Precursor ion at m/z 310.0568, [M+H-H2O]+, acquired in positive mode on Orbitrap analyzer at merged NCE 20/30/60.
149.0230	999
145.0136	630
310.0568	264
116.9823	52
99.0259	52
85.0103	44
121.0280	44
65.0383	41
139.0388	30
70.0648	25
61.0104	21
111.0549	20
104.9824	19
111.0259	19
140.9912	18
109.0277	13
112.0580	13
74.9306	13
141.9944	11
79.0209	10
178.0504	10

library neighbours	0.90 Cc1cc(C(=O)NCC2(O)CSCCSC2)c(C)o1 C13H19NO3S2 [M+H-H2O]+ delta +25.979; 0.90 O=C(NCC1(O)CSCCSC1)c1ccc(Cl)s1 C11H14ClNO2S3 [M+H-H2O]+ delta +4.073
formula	C14H17NO4S2
groups	amide; alcohol; thioether; benzene ring
smiles	O=C(NCC1(O)CSCCSC1)c1ccc2c(c1)OCO2
